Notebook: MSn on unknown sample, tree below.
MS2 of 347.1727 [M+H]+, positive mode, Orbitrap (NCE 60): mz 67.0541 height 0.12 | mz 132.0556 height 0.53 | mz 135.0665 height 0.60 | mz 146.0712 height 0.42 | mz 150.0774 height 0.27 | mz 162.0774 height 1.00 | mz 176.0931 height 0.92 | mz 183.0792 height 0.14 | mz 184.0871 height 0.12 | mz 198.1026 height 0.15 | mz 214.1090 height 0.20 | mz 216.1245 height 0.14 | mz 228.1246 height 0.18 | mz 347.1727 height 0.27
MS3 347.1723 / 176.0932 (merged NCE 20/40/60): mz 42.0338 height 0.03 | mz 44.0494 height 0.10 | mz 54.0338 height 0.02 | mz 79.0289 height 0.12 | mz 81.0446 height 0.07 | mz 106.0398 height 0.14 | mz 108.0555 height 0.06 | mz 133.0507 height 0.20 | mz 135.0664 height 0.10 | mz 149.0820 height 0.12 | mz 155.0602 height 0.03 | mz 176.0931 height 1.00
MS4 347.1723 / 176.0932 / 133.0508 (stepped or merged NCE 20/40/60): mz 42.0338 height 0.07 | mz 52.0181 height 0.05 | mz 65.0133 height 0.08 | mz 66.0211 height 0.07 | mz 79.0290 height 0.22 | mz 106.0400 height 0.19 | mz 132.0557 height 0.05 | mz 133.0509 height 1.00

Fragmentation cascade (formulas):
C18H19N8+, minus C10H9N3 gives C8H10N5+, minus C2H5N gives C6H5N4+
- Give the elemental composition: C18H18N8
- Proposed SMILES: n1(C)cnc2c(N3CC4CN(c5ncccc5C#N)CC4C3)ncnc21
